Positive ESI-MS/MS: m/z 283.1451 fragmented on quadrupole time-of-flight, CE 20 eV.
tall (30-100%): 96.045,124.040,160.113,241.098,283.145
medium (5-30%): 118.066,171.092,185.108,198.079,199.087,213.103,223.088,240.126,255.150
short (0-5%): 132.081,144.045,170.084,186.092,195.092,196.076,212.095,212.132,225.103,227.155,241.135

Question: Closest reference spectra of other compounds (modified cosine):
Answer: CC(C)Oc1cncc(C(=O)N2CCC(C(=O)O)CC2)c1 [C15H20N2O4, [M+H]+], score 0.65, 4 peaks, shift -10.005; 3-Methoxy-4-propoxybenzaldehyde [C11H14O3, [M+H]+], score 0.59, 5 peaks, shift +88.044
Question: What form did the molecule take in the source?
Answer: [M+H]+
Question: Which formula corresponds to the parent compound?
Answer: C17H18N2O2
Question: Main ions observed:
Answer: 241.098 C14H13N2O2+; 223.088 C14H11N2O+; 160.113 C11H14N+; 124.040 C6H6NO2+; 96.045 C5H6NO+
Question: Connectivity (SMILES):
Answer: C#Cc1cccc(N(C(=O)Cc2cc(C)on2)C(C)C)c1
